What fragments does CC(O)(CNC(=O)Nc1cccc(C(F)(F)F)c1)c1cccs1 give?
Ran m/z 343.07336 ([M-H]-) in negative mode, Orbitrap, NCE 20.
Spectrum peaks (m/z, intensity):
ms2 = {182.02721: 1.000, 160.03711: 0.197, 98.02410: 0.046, 41.99801: 0.177}
